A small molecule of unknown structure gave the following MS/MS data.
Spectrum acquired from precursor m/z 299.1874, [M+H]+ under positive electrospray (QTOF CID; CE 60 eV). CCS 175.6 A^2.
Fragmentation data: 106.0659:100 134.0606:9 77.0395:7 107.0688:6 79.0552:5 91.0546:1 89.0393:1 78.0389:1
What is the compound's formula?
C17H22N4O
Enter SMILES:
C1(n2cc(C)cn2)CCCN(Cc2ccc(C(N)=O)cc2)C1
